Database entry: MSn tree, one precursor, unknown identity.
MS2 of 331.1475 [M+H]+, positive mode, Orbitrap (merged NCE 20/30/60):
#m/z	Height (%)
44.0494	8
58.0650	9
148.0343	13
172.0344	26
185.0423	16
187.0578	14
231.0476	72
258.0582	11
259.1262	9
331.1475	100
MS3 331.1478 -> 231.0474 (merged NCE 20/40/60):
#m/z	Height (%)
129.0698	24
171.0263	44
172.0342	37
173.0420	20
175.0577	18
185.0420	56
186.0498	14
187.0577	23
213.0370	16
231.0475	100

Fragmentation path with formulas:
C18H23N2O2S+ -(C5H12N2)-> C13H11O2S+
1. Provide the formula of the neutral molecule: C18H22N2O2S
2. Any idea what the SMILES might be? CCOC(=O)C(C#N)(CCN(C)C)c1csc2ccc(C)cc12
